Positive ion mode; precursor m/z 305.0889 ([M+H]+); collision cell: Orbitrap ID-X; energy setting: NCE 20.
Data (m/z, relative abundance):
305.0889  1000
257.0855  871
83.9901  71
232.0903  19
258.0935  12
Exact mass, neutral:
304.0816
Write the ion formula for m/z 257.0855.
C13H13N4S+
Precursor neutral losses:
CH4S (methanethiol) to 257.0855
What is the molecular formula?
C14H16N4S2
Calculate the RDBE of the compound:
9
Annotated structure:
CSCc1nnc2sc(CCCc3ccccc3)nn12
